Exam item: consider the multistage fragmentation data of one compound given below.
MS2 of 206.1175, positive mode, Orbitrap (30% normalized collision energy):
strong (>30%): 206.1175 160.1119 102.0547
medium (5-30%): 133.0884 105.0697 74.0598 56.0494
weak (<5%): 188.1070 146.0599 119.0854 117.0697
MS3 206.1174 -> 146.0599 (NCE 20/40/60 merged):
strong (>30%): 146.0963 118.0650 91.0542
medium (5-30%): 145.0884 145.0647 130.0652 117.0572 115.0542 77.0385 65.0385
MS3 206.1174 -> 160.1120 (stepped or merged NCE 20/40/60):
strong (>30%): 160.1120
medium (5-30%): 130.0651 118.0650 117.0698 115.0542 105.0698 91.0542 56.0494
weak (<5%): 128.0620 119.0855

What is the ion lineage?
C12H16NO2+ -(C3H8O)-> C9H8NO+
C12H16NO2+ -(CH2O2)-> C11H14N+
ADDUCT	[M+H]+
FORMULA	C12H15NO2
SMILES	CC(C(=O)O)N1CCc2ccccc2C1
